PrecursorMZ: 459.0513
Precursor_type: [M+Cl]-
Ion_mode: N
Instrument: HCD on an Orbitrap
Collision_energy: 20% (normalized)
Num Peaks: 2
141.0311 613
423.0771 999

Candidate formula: C18H15F3N4O3S
Detected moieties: amide, carbamate, benzene ring, thiophene, pyrazole, trifluoromethyl
SMILES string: Cc1nn(-c2cccc(C(F)(F)F)c2)c2sc(C(=O)NCC3CNC(=O)O3)cc12
